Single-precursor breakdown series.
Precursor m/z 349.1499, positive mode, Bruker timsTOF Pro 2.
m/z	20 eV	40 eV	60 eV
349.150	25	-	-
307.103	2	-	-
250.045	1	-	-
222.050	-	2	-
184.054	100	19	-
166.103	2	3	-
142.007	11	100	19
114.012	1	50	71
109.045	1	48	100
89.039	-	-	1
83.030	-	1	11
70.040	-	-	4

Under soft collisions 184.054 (C7H10N3OS+) leads; under hard collisions 109.045 (C7H6F+) leads.
Q: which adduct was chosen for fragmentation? [M+H]+. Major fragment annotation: 184.054 C7H10N3OS+; 142.007 C4H4N3OS+; 114.012 C3H4N3S+; 109.045 C7H6F+. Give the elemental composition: C17H21FN4OS. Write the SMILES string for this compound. CC(C)n1cnnc1SCC(=O)N(Cc1ccccc1F)C1CC1.
